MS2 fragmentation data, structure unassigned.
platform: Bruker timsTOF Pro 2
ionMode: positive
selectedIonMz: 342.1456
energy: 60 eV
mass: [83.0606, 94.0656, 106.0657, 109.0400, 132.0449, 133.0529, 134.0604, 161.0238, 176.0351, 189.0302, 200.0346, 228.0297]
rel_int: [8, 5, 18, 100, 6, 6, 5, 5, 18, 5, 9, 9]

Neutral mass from [M+H]+: 342.1456 - 1.0073 = 341.1383 Da.
For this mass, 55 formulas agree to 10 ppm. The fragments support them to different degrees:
C11H19N9O2S +0.2 ppm, 100%
C18H19N3O4 +2.2 ppm, 100%
C13H20ClN7O2 +4.8 ppm, 100%
Rather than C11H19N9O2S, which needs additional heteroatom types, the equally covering C18H19N3O4 is selected (+2.2 ppm, RDBE 11).
Fragment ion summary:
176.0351 C9H6NO3+, loss of C9H14N2O
161.0238 C9H5O3+, loss of C9H15N3O
133.0529 C8H7NO+, loss of C10H13N2O3
132.0449 C8H6NO+, loss of C10H14N2O3
109.0400 C5H5N2O+, loss of C13H15NO3
106.0657 C7H8N+, loss of C11H12N2O4
83.0606 C4H7N2+, loss of C14H13NO4
Rough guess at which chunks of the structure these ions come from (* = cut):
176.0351 *Nc1ccc2oc(C(=O)O)cc2c1
161.0238 *c1ccc2oc(C(=O)O)cc2c1
133.0529 *Nc1ccc2oc(*)cc2c1
132.0449 *Nc1ccc2oc(*)cc2c1
Taken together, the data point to Cc1c(C(=O)Nc2ccc3oc(C(=O)O)cc3c2)cnn1C(C)(C)C (C18H19N3O4).
